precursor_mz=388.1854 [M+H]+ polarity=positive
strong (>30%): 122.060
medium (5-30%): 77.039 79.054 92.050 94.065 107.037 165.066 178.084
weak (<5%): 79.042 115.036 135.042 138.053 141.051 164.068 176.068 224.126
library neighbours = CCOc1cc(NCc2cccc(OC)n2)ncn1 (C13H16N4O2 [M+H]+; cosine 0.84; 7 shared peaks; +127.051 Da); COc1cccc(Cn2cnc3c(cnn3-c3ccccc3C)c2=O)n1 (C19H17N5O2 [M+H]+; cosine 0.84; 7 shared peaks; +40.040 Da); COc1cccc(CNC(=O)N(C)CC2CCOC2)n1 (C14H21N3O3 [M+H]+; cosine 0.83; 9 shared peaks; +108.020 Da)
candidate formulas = C14H34N3O3PS2 (+0.5 ppm), C13H30FN5O3S2 (+1.8 ppm), C14H30ClN3O7 (+2.3 ppm), C18H24F3N3O3 (+3.0 ppm), C19H30ClNO5 (-8.1 ppm); 81 CHNOPSFCl formulas within 10 ppm
formula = C18H24F3N3O3
fragments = 178.084 C8H11F3N+; 165.066 C8H9N2O2+; 122.060 C7H8NO+; 107.037 C6H5NO+; 94.065 C6H8N+; 92.050 C6H6N+; 79.054 C6H7+; 77.039 C6H5+
groups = methoxy, urea, pyridine, piperidine, trifluoromethyl
smiles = COc1cccc(CNC(=O)N2CCC(C(F)(F)F)C3(CCOCC3)C2)n1
instrument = Bruker timsTOF Pro 2
collision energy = 60 eV
ccs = 186.2
